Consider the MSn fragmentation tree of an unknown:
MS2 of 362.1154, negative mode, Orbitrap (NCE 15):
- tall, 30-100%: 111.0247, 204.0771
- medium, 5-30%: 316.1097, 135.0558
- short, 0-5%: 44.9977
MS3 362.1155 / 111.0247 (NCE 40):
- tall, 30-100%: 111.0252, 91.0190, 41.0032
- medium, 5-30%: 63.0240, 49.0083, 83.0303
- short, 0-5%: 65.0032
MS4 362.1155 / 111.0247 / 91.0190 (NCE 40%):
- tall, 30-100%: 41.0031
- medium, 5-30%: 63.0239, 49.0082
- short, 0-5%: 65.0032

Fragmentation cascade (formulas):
C17H17FN3O5-, minus C11H13N3O4 gives C6H4FO-, minus FH gives C6H3O-
adduct	[M+HCOO]-
formula	C16H16FN3O3
smiles	NC(=O)c1cccc(NC(=O)NCCOc2ccc(F)cc2)c1
